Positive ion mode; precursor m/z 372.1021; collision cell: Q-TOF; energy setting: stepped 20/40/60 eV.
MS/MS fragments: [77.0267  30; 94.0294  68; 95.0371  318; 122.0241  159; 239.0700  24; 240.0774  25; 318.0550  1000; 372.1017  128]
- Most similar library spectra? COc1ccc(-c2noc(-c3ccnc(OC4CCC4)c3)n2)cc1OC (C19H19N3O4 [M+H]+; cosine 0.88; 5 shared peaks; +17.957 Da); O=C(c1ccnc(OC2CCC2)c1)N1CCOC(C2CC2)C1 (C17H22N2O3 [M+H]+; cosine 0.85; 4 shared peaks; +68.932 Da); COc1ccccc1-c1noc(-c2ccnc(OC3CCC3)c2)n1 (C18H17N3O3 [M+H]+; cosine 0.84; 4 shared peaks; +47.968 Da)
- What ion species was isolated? [M+H]+
- Possible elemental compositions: C14H20ClF2NO6 (+0.3 ppm), C18H17N3O4S (+2.3 ppm), C11H21ClF3NO7 (-2.8 ppm), C14H16F2N5O3P (-2.9 ppm); 122 CHNOPSFCl formulas within 10 ppm
- What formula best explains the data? C18H17N3O4S
- Which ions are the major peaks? 318.0550 C14H12N3O4S+, 95.0371 C5H5NO+, 94.0294 C5H4NO+
- Rings/DBs: 12
- Give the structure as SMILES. CS(=O)(=O)c1ccc(-c2noc(-c3ccnc(OC4CCC4)c3)n2)cc1
- Substance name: 2-cyclobutoxy-4-[3-(4-methanesulfonylphenyl)-1,2,4-oxadiazol-5-yl]pyridine
